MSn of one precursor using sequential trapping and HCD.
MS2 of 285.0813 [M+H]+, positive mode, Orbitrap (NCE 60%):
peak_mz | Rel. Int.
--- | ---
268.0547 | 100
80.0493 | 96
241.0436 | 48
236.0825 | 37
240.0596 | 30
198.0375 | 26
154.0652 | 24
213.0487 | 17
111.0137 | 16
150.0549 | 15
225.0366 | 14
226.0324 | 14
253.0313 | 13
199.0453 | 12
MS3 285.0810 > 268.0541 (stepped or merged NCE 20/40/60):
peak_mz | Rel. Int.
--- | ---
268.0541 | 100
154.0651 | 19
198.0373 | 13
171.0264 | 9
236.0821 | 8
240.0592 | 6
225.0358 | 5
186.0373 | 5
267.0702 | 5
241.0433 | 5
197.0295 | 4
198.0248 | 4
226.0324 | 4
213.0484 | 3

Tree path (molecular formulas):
C14H13N4OS+ -(H3N)-> C14H10N3OS+
Chemical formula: C14H12N4OS. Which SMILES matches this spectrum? Cc1ccc2[nH]c(N)nc(=O)c2c1Sc1ccncc1. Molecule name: Nolatrexed.
